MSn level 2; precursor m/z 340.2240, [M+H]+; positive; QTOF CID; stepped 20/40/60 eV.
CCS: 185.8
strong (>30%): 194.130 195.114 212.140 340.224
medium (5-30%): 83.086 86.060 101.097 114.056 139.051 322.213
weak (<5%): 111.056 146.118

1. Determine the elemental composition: C17H29N3O4
2. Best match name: 3-[4-(3-tert-butyl-1,2,4-oxadiazol-5-yl)butanamido]-2,2,3-trimethylbutanoic acid
3. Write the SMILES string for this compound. CC(C)(C)c1noc(CCCC(=O)NC(C)(C)C(C)(C)C(=O)O)n1
